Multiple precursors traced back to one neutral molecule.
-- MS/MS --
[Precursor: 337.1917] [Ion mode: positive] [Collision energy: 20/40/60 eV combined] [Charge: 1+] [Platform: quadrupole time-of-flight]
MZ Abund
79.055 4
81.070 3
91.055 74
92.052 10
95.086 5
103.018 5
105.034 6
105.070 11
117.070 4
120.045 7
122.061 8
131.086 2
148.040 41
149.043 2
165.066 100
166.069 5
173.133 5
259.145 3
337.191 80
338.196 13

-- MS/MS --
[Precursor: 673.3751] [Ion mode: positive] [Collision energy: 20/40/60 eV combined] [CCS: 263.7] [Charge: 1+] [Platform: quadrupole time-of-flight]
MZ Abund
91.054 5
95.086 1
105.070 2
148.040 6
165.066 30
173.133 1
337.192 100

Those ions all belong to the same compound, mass 336.1844 from 337.1917 as [M+H]+, 336.1839 from 673.3751 as [2M+H]+.
Formula: C21H24N2O2
Fragments: from the [M+H]+ precursor, 165.066 C8H9N2O2+; 148.040 C8H6NO2+; 122.061 C7H8NO+; 105.070 C8H9+; 91.055 C7H7+
Smiles: NC(=O)c1cccc(C(=O)NCC2(c3ccccc3)CCCCC2)c1
